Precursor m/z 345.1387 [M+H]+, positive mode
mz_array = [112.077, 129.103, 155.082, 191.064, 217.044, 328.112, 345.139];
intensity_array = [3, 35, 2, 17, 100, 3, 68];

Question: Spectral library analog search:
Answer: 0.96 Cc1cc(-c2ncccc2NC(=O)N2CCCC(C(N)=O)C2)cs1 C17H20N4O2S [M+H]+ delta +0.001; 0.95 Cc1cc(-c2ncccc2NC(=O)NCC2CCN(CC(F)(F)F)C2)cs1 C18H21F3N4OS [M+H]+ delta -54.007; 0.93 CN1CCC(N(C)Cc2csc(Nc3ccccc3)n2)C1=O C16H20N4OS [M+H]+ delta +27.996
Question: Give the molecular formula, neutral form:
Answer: C17H20N4O2S
Question: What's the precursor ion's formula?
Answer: C17H21N4O2S+
Question: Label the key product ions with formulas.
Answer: 217.044 C11H9N2OS+; 191.064 C10H11N2S+; 129.103 C6H13N2O+
Question: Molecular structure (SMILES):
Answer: Cc1ccc(-c2ncccc2NC(=O)N2CCCC(C(N)=O)C2)s1
Question: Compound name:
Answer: N1-[2-(5-methylthiophen-2-yl)pyridin-3-yl]piperidine-1,3-dicarboxamide
Question: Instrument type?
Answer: Bruker timsTOF Pro 2
Question: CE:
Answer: 20 eV
Question: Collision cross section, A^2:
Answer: 178.9
